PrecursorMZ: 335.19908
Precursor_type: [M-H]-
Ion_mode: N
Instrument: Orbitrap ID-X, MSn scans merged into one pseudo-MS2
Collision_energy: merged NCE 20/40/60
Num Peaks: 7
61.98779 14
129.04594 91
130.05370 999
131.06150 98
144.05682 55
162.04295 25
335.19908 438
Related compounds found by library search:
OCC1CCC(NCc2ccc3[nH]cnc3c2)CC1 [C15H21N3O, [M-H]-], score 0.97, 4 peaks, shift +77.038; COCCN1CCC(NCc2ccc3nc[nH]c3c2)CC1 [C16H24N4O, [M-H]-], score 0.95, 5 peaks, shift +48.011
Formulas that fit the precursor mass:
C19H24N6 (+0.3 ppm), C21H27F3 (-0.4 ppm), C11H25F5N6 (+0.8 ppm), C18H28F4O (-3.8 ppm), C18H28N2O4 (+4.3 ppm); 13 CHNOPSFCl formulas within 5 ppm
MolecularFormula:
C19H24N6
List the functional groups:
secondary amine, benzene ring, piperidine, imidazole, pyrimidine
Enter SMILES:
CCc1cc(N2CCC(NCc3ccc4nc[nH]c4c3)CC2)ncn1
